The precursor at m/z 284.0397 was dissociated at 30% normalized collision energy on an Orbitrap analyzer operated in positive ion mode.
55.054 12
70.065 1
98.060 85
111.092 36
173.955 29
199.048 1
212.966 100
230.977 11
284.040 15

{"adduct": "[M+H]+", "neutral_mass": "283.0320", "formula": "C11H14BrN3O", "precursor_ion": "C11H15BrN3O+", "smiles": "CN(C(=O)N1CCCC1)c1ccc(Br)cn1"}
